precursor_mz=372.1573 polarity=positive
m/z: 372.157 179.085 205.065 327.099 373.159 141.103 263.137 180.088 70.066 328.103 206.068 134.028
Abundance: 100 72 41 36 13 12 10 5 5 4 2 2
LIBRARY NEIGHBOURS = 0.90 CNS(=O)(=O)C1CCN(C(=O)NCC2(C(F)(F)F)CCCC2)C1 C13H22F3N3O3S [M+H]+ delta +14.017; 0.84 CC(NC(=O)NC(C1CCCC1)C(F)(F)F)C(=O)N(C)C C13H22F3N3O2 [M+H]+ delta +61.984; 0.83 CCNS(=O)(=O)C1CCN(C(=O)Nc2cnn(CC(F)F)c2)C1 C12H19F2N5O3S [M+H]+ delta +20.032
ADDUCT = [M+H]+
NEUTRAL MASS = 371.1490
FORMULA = C14H24F3N3O3S
PRECURSOR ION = C14H25F3N3O3S+
FRAGMENTS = 327.099 C12H18F3N2O3S+; 205.065 C7H13N2O3S+; 141.103 C7H13N2O+
NEUTRAL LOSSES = C2H7N (dimethylamine or ethylamine) to 327.099
SMILES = CCNS(=O)(=O)C1CCN(C(=O)NCC2(C(F)(F)F)CCCC2)C1
NAME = 3-(ethylsulfamoyl)-N-{[1-(trifluoromethyl)cyclopentyl]methyl}pyrrolidine-1-carboxamide
INSTRUMENT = Bruker timsTOF Pro 2
COLLISION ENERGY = 20 eV
CCS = 178.7
